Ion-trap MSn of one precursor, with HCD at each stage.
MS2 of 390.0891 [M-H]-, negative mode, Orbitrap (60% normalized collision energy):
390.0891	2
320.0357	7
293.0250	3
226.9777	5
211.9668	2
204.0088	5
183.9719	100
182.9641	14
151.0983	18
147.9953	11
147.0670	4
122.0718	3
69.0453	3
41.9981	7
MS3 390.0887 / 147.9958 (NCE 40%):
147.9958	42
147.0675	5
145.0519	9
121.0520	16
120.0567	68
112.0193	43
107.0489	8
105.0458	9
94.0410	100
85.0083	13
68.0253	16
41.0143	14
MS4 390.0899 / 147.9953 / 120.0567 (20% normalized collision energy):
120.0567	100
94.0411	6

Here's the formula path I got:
C18H18Cl2N5O-, minus C10H15ClN4O gives C8H3ClN-
- Identify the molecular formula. C18H19Cl2N5O
- What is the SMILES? CCn1cnnc1C1CCN(C(=O)c2cc3c(Cl)c(Cl)ccc3[nH]2)CC1
- Name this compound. 4,5-dichloro-2-[4-(4-ethyl-4H-1,2,4-triazol-3-yl)piperidine-1-carbonyl]-1H-indole
